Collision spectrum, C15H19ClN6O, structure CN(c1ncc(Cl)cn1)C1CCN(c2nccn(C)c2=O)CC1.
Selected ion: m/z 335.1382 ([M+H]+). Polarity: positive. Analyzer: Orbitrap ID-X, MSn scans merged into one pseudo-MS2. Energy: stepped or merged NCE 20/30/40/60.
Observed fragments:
strong (>30%): 138.066 [C6H8N3O+] 192.113 [C10H14N3O+]
medium (5-30%): 42.034 [C2H4N+] 54.034 [C3H4N+] 83.060 [C4H7N2+] 111.055 [C5H7N2O+] 164.082 [C8H10N3O+] 335.138 [C15H20ClN6O+]
